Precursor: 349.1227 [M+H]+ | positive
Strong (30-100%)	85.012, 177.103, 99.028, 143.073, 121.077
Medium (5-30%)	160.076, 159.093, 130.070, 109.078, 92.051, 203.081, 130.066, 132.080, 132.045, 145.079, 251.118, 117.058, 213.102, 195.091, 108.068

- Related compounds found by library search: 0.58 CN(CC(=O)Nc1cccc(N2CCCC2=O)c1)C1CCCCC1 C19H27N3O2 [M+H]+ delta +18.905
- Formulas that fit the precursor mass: C10H26ClN4O3PS (+0.7 ppm), C17H20N2O4S (+3.0 ppm), C11H22F2N2O6S (-3.6 ppm); 95 CHNOPSFCl formulas within 10 ppm
- Predicted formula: C17H20N2O4S
- Determine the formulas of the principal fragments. 177.103 C10H13N2O+, 143.073 C10H9N+, 121.077 C7H9N2+, 99.028 C5H7S+, 85.012 C4H5S+
- Which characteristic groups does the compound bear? carboxylic acid, amide, lactam, thioether, benzene ring
- Translate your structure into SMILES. O=C(CC1(C(=O)O)CCSC1)Nc1cccc(N2CCCC2=O)c1
- Which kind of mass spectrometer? Bruker timsTOF Pro 2
- Which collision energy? 60 eV
- CCS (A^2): 178.9
